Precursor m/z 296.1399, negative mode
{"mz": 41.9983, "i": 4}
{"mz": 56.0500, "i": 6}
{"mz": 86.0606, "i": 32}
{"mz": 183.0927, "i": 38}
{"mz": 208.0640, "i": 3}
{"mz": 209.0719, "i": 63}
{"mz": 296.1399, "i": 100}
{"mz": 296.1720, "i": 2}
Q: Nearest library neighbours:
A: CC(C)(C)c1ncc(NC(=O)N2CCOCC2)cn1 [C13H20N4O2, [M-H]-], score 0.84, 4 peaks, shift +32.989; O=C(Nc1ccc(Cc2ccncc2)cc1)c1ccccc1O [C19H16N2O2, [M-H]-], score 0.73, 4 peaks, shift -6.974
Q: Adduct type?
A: [M-H]-
Q: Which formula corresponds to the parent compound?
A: C17H19N3O2
Q: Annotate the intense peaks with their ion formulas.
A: 209.0719 C13H9N2O-, 208.0640 C13H8N2O-, 183.0927 C12H11N2-, 86.0606 C4H8NO-, 56.0500 C3H6N-, 41.9983 CNO-
Q: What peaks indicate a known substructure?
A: 41.9983 = cyanate
Q: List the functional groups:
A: urea, benzene ring, pyridine, morpholine
Q: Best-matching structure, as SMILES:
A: c1ccc(-c2ccc(C)c(NC(=O)N3CCOCC3)c2)cn1
Q: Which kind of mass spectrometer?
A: Orbitrap ID-X, MSn scans merged into one pseudo-MS2
Q: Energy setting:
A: NCE 20/30/40/60 merged
